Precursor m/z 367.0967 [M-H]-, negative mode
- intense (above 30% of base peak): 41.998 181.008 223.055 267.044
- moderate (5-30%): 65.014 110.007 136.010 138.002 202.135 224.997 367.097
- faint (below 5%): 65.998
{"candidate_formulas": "C16H20N2O6S (-0.6 ppm), C11H19Cl2FN8O (-0.9 ppm), C19H16F4O3 (+1.1 ppm), C11H23F2O9P (-2.2 ppm); 68 CHNOPSFCl formulas within 5 ppm", "formula": "C16H20N2O6S", "fragments": "267.044 C11H11N2O4S-; 223.055 C10H11N2O2S-; 181.008 C7H5N2O2S-", "smiles": "Cc1c(C(=O)O)sc2[nH]c(=O)n(C(C)(C)C(=O)OC(C)(C)C)c(=O)c12", "instrument": "Orbitrap ID-X, MSn scans merged into one pseudo-MS2", "collision_energy": "merged NCE 20/40/45/60"}
